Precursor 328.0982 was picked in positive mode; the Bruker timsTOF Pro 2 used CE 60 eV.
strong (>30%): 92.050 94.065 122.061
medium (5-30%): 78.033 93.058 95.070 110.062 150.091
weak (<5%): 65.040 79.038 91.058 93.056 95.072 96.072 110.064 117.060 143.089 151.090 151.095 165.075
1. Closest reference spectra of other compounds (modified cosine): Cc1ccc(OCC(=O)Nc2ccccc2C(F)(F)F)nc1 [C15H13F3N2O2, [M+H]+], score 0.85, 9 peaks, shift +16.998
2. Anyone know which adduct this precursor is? [M+Na]+
3. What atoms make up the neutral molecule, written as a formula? C16H19NO3S
4. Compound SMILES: c1cn(CCCS(=O)(=O)c2cccc(C)c2)c(=O)cc1C
